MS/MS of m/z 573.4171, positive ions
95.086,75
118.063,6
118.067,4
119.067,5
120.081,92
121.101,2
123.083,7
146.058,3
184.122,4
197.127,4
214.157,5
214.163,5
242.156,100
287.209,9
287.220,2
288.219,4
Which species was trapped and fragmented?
[2M+H]+
What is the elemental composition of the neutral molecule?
C18H26N2O
Can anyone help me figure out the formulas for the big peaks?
242.156 C16H20NO+, 146.058 C9H8NO+, 120.081 C8H10N+, 118.067 C8H8N+, 95.086 C7H11+
What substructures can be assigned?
amide; tertiary amine; benzene ring
Report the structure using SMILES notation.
CN(C)Cc1ccc(CNC(=O)C2CCC3CC3C2)cc1
Instrument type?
Bruker timsTOF Pro 2
Energy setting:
60 eV
CCS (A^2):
248.1
